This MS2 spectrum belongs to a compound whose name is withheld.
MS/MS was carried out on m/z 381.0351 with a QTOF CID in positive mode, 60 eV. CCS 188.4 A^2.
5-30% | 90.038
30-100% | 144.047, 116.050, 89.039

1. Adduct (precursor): [M+H]+
2. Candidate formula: C18H13BrN4O
3. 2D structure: N#CCc1cccc(C(=O)Nc2cnn(-c3ccccc3Br)c2)c1
